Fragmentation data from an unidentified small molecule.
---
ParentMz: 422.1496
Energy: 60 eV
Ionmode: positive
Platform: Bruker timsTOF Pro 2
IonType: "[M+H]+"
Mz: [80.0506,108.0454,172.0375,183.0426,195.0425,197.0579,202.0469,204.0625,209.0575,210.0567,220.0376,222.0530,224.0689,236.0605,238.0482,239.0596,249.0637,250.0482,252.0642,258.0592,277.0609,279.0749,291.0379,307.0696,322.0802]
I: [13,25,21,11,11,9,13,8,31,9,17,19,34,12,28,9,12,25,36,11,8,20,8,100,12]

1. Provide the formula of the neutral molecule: C21H19F4N3O2
2. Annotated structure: Cc1noc2nc(-c3cccc(C(F)(F)F)c3)cc(C(=O)N3CCCC(CF)C3)c12
